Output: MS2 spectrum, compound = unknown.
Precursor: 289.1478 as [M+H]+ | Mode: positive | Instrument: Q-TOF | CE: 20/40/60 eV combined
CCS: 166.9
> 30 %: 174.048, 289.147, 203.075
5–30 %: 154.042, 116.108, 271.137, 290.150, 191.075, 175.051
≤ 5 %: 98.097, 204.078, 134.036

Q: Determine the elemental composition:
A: C12H18F2N4O2
Q: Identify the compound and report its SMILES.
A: CC(C)(O)C1CN(C(=O)Nc2ccn(CC(F)F)n2)C1
Q: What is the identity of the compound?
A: N-[1-(2,2-difluoroethyl)-1H-pyrazol-3-yl]-3-(2-hydroxypropan-2-yl)azetidine-1-carboxamide
